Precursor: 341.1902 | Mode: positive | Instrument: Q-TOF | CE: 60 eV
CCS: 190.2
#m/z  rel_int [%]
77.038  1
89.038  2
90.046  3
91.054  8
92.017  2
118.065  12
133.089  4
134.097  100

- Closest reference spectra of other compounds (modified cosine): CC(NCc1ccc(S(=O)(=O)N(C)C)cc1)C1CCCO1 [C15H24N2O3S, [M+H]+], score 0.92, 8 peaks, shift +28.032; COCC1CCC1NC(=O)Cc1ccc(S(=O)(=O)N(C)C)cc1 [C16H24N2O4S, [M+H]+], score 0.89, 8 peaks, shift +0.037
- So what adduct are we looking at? [M+H]+
- From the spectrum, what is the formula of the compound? C17H28N2O3S
- Top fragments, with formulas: 134.097 C9H12N+; 133.089 C9H11N+; 91.054 C7H7+
- Which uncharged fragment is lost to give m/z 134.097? C8H17NO3S
- Resolved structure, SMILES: CC(NCc1ccc(S(=O)(=O)N(C)C)cc1)C1(O)CCCCC1
